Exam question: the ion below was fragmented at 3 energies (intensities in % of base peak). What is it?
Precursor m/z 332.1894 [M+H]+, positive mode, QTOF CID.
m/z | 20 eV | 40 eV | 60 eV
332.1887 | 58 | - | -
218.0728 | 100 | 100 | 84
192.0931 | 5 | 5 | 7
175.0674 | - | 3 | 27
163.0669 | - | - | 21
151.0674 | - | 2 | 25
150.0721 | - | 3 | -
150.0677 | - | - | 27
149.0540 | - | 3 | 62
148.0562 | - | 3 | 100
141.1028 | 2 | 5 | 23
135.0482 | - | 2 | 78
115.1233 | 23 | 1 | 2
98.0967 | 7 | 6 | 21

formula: C17H22FN5O
smiles: c1ccc(-n2nc(NC(=O)NC3CCN(C)CC3)cc2C)cc1F
